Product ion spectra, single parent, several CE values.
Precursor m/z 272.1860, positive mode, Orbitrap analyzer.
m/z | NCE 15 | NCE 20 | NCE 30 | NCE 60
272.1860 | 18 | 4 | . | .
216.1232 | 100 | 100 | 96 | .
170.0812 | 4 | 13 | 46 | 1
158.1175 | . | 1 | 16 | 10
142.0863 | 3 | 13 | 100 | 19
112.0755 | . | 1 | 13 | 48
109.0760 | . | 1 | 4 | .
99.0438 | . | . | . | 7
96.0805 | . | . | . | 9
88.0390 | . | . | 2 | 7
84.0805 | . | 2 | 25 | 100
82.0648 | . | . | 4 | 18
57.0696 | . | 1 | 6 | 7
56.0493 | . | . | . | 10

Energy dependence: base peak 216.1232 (C10H18NO4+) at low CE -> 84.0805 (C5H10N+) at high CE.
{"adduct": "[M+H]+", "fragments": "216.1232 C10H18NO4+; 170.0812 C8H12NO3+; 158.1175 C8H16NO2+; 142.0863 C7H12NO2+; 112.0755 C6H10NO+; 84.0805 C5H10N+; 82.0648 C5H8N+; 56.0493 C3H6N+", "formula": "C14H25NO4", "name": "Ethyl 1-(2-butan-2-yloxyacetyl)piperidine-4-carboxylate", "smiles": "CCOC(=O)C1CCN(C(=O)COC(C)CC)CC1"}
